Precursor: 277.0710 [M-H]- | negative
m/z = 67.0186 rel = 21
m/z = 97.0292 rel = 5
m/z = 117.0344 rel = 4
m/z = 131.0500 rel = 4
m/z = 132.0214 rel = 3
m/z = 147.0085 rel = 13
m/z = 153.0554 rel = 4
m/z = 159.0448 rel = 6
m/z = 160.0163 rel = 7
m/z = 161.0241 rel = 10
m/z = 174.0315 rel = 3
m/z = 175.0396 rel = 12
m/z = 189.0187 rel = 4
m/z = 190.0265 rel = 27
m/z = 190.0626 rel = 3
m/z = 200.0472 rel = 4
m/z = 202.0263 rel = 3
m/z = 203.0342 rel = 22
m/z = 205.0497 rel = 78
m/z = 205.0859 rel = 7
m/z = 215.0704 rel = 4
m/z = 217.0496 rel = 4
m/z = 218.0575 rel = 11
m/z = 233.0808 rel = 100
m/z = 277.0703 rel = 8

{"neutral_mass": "278.0790", "formula": "C14H14O6", "precursor_ion": "C14H13O6-", "fragments": "233.0808 C13H13O4-; 205.0497 C11H9O4-; 190.0265 C10H6O4-", "class": "Benzopyrans / 1-benzopyrans", "smiles": "COc1cc(OC)c2c(=O)cc(CCC(=O)O)oc2c1", "instrument": "Orbitrap ID-X", "collision_energy": "merged NCE 20/30/60"}
